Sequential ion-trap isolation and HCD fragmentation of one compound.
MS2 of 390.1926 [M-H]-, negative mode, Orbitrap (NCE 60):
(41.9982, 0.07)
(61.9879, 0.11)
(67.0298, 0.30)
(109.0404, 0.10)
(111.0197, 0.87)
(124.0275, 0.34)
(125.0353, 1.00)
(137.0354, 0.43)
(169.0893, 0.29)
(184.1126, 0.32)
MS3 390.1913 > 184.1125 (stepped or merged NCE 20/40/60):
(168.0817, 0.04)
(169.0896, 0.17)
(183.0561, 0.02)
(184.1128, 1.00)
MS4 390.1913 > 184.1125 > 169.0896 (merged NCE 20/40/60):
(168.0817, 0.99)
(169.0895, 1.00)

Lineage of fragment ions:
C22H24N5O2- -(C9H10N4O2)-> C13H14N- -(CH3)-> C12H11N-
Q: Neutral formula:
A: C22H25N5O2
Q: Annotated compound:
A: 3,12-Dihydroroquefortine
Q: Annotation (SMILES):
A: C=CC(C)(C)C12CC3C(=O)NC(Cc4cnc[nH]4)C(=O)N3C1Nc1ccccc12
Q: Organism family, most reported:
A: Trichocomaceae
